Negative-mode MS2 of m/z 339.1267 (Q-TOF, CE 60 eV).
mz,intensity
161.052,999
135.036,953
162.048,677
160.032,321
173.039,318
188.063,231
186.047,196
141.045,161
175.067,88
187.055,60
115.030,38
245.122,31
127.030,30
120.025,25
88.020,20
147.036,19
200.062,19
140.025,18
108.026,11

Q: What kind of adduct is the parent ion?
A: [M-H]-
Q: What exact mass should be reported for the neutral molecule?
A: 340.1336
Q: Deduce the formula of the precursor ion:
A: C18H16FN4O2-
Q: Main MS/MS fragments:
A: 162.048 C8H5FN3-, 161.052 C9H6FN2-, 160.032 C8H3FN3-
Q: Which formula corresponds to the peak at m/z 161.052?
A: C9H6FN2-
Q: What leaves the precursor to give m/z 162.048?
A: C10H11NO2
Q: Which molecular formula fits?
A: C18H17FN4O2
Q: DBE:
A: 12
Q: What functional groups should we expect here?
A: amide; benzene ring; piperidine; furan; pyrimidine; aryl fluoride
Q: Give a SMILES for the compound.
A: O=C(c1ccco1)N1CCC(Nc2ncnc3ccc(F)cc23)CC1
